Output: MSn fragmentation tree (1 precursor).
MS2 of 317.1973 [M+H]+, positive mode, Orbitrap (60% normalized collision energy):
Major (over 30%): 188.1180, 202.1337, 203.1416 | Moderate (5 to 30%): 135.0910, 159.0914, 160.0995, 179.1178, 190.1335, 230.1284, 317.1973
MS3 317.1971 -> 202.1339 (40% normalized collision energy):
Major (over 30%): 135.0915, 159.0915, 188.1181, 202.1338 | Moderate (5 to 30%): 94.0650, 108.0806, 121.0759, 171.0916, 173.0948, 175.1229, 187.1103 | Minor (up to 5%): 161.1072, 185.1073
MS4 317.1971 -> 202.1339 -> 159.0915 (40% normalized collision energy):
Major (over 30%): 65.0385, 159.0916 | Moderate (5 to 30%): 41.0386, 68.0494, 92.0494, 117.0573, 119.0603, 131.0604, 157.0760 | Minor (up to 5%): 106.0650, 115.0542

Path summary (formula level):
C17H25N4O2+ -(C5H9NO2)-> C12H16N3+ -(C2H5N)-> C10H11N2+
formula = C17H24N4O2
smiles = CN(CC(=O)N1CCOCC1)c1nc(C2CC2)nc2c1CCC2
